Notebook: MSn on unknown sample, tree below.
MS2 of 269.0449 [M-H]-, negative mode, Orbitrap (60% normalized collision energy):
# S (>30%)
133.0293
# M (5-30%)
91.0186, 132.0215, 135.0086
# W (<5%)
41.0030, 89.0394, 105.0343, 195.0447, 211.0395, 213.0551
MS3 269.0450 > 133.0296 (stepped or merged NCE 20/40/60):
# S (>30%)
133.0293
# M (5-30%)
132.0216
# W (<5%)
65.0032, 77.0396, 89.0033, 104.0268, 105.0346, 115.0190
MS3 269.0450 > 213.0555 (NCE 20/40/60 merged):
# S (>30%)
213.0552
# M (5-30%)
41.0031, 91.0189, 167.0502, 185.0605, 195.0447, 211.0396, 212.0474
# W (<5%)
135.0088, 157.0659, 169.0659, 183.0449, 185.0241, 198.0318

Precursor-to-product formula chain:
C15H9O5- -(C7H4O3)-> C8H5O2-
C15H9O5- -(C2O2)-> C13H9O3-
formula	C15H10O5
class	Phenylpropanoids and polyketides > Flavonoids > Flavones
np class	Shikimates and Phenylpropanoids / Flavonoids
smiles	O=c1cc(-c2ccc(O)c(O)c2)oc2cc(O)ccc12
name	7,3',4'-Trihydroxyflavone
reported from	Vicia faba, Trigonella foenum-graecum, Sophora mollis and others
